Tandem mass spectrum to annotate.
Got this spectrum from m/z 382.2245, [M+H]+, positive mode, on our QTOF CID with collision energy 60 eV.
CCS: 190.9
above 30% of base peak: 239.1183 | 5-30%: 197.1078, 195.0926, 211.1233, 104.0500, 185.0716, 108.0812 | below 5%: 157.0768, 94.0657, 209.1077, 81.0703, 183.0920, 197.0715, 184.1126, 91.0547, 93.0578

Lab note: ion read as [M+H]+, so M = 382.2245 - 1.0073 = 381.2172 Da.
We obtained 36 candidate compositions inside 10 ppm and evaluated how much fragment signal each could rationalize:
C21H27N5O2 +2.0 ppm, 100%
C13H31N7O4S +3.7 ppm, 79%
C16H25F2N9 -7.5 ppm, 89%
Most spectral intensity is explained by C21H27N5O2; it sits at +2.0 ppm with RDBE 11.
How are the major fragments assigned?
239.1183 C15H15N2O+, loss of C6H13N3O
211.1233 C14H15N2+, loss of C7H13N3O2
209.1077 C14H13N2+, loss of C7H15N3O2
197.1078 C13H13N2+, loss of C8H15N3O2
195.0926 C13H11N2+, loss of C8H17N3O2
185.0716 C11H9N2O+, loss of C10H19N3O
183.0920 C12H11N2+, loss of C9H17N3O2
157.0768 C10H9N2+, loss of C11H19N3O2
94.0657 C6H8N+, loss of C15H20N4O2
Suggested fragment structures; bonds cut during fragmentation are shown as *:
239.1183 *C(=O)c1nc(-c2ccccc2)n2c1CCCCC2
211.1233 *c1nc(-c2ccccc2)n2c1CCCCC2
209.1077 *c1nc(-c2ccccc2)n2c1CCCCC2
Verdict: NC(=O)NC1CCN(C(=O)c2nc(-c3ccccc3)n3c2CCCCC3)CC1 (formula C21H27N5O2).
